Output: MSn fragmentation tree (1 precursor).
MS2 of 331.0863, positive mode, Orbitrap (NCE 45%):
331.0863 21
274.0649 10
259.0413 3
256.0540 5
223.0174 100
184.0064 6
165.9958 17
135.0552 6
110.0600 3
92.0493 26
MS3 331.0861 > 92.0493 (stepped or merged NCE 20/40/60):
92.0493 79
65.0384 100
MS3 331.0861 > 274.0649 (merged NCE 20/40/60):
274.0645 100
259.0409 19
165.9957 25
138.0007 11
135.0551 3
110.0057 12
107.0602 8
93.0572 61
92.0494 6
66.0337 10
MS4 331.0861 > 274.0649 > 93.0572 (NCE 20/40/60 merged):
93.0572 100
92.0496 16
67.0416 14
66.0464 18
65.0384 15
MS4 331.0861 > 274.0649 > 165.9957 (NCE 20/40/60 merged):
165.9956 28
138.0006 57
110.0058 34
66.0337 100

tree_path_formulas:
C15H15N4O3S+ -(C9H9N3O3S)-> C6H6N+
{"adduct": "[M+H]+", "formula": "C15H14N4O3S", "smiles": "Cn1c(=O)c2cc(C(=O)NCc3cccnc3)sc2n(C)c1=O", "name": "1,3-dimethyl-2,4-dioxo-N-(pyridin-3-ylmethyl)-1,2,3,4-tetrahydrothieno[2,3-d]pyrimidine-6-carboxamide"}
